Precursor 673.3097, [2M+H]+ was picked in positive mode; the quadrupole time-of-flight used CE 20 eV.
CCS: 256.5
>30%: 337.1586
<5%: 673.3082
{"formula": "C17H24N2O3S"}
